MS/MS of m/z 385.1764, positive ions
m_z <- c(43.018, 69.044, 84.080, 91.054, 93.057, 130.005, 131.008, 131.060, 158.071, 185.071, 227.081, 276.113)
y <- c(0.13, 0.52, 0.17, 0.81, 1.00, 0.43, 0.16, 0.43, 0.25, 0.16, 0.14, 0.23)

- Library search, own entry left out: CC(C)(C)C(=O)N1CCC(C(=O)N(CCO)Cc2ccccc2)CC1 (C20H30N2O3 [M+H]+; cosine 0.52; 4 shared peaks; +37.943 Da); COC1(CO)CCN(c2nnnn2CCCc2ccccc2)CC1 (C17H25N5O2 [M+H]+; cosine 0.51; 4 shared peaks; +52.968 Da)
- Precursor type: [M+H]+
- Neutral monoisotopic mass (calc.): 384.1699
- Formulas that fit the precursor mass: C12H26F2N8S2 (+0.3 ppm), C17H20F4N6 (+1.5 ppm), C22H20N6O (-1.9 ppm), C18H28ClF3O3 (+3.2 ppm), C16H25ClN6O3 (+3.8 ppm); 42 CHNOPSFCl formulas within 5 ppm
- Which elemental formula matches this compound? C22H20N6O
- What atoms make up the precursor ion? C22H21N6O+
- What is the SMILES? Cc1nc(Nc2ccc(NC(=O)Cc3ccccc3)cc2)cc(-n2ccnc2)n1
- Which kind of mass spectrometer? Orbitrap ID-X
- Which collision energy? NCE 60%
